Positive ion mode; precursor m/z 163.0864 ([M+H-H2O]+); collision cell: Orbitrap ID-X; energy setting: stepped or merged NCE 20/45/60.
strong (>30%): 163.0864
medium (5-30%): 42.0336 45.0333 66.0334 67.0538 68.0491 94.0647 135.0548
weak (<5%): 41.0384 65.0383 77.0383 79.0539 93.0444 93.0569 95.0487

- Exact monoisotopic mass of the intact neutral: 180.0899
- Precursor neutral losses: C2H4 (ethylene) to 135.0548
- Formula: C9H12N2O2
- Index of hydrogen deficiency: 5
- Give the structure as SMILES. Cn1nc(C(=O)O)c2c1CCCC2
- Name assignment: 1-METHYL-4,5,6,7-TETRAHYDRO-1H-INDAZOLE-3-CARBOXYLIC ACID
